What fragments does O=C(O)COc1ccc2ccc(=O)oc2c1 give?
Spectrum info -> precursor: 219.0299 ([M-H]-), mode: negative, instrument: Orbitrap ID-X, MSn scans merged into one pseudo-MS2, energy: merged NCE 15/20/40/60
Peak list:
161.024:999[C9H5O3-] 133.029:314[C8H5O2-] 123.045:112 89.040:94 65.003:77 95.050:55 77.040:53 117.035:51[C8H5O-]
